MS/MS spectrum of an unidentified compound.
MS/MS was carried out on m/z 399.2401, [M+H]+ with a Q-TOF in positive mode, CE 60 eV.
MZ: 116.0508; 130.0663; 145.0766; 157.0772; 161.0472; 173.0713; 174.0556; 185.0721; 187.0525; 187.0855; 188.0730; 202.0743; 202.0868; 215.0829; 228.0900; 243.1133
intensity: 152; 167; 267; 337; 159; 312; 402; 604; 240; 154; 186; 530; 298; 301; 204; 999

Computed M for [M+H]+: 399.2401 - 1.0073 = 398.2328
Mass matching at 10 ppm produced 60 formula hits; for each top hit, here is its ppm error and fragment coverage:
C17H33F3N4OS +0.3 ppm, 68%
C15H30N10OS +0.9 ppm, 75%
C22H30N4O3 +2.6 ppm, 89%
C17H31ClN8O +4.7 ppm, 71%
With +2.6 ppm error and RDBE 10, C22H30N4O3 fits the fragments better than the alternatives.
Sub-formulas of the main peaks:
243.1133 C14H15N2O2+, loss of C8H16N2O
228.0900 C13H12N2O2+, loss of C9H19N2O
215.0829 C12H11N2O2+, loss of C10H20N2O
202.0743 C11H10N2O2+, loss of C11H21N2O
187.0855 C11H11N2O+, loss of C11H20N2O2
185.0721 C11H9N2O+, loss of C11H22N2O2
173.0713 C10H9N2O+, loss of C12H22N2O2
157.0772 C10H9N2+, loss of C12H22N2O3
145.0766 C9H9N2+, loss of C13H22N2O3
Fragment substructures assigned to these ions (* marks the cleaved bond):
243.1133 *Cc1cn(C)nc1-c1ccc2c(c1)OCCCO2
228.0900 *c1cn(C)nc1-c1ccc2c(c1)OCCCO2
215.0829 *c1cn(*)nc1-c1ccc2c(c1)OCCCO2
Assigned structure c1cc2c(cc1-c1nn(C)cc1CNCC1CN(C3CC3)CCO1)OCCCO2; molecular formula C22H30N4O3.
